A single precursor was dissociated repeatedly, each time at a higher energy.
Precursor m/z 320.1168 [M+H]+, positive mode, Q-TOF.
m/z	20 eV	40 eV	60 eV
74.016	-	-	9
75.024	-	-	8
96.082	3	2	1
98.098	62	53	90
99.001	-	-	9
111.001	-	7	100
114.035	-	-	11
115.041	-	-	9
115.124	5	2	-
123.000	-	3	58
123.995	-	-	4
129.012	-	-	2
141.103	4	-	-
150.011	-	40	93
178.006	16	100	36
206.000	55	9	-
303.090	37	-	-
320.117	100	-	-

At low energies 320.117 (C16H19ClN3O2+) dominates the spectrum; 111.001 (C6H4Cl+) does so at high energies.
fragments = 303.090 C16H16ClN2O2+, 206.000 C10H5ClNO2+, 178.006 C9H5ClNO+, 150.011 C8H5ClN+, 114.035 C8H4N+, 111.001 C6H4Cl+, 98.098 C6H12N+
formula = C16H18ClN3O2
name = 1-{1-[3-(4-chlorophenyl)-1,2-oxazole-4-carbonyl]piperidin-4-yl}methanamine
smiles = NCC1CCN(C(=O)c2conc2-c2ccc(Cl)cc2)CC1
